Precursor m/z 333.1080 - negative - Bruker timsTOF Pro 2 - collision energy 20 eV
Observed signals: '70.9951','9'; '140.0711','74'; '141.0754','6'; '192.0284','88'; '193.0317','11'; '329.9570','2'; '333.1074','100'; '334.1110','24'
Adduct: [M-H]-
Formula: C17H19FN2O2S
Smiles: Cc1nc(-c2ccc(F)cc2)sc1C(=O)NC1(CO)CCCC1
